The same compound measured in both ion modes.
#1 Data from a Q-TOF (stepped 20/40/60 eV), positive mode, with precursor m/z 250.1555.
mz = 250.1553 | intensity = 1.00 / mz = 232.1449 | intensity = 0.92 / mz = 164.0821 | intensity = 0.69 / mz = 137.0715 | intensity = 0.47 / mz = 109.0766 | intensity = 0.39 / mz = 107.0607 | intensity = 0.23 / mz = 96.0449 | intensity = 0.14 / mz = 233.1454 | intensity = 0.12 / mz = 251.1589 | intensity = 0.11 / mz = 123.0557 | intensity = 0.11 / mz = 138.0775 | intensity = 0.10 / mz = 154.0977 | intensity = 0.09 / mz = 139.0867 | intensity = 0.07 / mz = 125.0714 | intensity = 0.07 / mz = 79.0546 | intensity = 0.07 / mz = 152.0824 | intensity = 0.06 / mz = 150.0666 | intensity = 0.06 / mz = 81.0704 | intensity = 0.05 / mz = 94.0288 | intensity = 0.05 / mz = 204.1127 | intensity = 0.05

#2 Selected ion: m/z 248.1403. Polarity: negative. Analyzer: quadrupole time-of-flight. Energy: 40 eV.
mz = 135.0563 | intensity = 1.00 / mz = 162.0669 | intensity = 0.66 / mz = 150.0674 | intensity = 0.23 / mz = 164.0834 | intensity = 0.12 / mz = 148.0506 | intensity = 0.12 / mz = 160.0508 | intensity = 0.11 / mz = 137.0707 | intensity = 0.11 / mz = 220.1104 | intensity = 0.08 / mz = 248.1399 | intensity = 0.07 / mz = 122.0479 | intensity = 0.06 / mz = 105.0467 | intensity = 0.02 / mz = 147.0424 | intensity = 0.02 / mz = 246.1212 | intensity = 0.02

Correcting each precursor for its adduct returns 249.1482 from 250.1555 as [M+H]+, 249.1476 from 248.1403 as [M-H]-.
1. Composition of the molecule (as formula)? C13H19N3O2
2. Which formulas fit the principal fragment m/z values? from the [M+H]+ precursor, 232.1449 C13H18N3O+, 164.0821 C8H10N3O+, 137.0715 C7H9N2O+, 109.0766 C6H9N2+, 107.0607 C6H7N2+
3. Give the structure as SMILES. Cc1nc(O)c2c(n1)CN(CC(O)C1CCC1)C2
